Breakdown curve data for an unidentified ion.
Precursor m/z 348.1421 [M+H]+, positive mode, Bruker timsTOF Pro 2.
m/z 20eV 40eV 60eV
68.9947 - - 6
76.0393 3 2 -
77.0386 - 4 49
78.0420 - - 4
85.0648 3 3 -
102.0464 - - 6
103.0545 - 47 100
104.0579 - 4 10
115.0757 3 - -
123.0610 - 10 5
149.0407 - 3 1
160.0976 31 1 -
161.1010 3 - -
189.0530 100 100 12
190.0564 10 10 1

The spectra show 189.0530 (C9H8F3O+) as the strongest signal at low energy, with 103.0545 (C8H7+) taking its place at high energy.
{"formula": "C16H20F3NO4", "smiles": "CC(NC(=O)COCC1CCOC1)c1ccc(OC(F)(F)F)cc1"}
